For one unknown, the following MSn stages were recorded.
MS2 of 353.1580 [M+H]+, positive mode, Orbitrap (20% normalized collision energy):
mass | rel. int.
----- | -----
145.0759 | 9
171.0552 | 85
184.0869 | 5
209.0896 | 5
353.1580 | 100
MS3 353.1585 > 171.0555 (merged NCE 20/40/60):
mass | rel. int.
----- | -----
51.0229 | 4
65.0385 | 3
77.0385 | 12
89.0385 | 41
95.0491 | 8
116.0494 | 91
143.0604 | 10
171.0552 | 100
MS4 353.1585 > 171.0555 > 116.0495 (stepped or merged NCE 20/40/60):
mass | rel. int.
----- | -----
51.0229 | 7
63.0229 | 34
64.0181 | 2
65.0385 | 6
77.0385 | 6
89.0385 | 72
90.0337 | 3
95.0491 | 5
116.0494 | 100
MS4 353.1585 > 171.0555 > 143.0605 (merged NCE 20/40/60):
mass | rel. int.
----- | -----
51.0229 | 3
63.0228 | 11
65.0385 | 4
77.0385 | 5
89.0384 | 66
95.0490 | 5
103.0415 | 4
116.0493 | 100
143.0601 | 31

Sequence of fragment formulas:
C17H20F3N4O+ -(C7H13F3N2)-> C10H7N2O+ -(C2HNO)-> C8H6N+
C17H20F3N4O+ -(C7H13F3N2)-> C10H7N2O+ -(CO)-> C9H7N2+
Assigned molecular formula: C17H19F3N4O. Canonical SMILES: O=C(NCC1CCN(CC(F)(F)F)C1)c1cncn1-c1ccccc1.
